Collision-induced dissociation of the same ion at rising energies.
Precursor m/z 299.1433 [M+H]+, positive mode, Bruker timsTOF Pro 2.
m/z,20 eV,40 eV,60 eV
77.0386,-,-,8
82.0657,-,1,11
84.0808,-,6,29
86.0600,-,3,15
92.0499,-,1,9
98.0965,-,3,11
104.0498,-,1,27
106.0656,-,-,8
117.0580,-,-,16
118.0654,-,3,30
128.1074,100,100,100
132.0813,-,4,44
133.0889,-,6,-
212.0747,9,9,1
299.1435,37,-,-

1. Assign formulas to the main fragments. 132.0813 C9H10N+, 128.1074 C7H14NO+, 118.0654 C8H8N+, 117.0580 C8H7N+, 98.0965 C6H12N+, 86.0600 C4H8NO+, 84.0808 C5H10N+, 82.0657 C5H8N+
2. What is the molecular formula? C14H22N2O3S
3. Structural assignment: CC(CN1CCOCC1)Nc1ccccc1S(C)(=O)=O
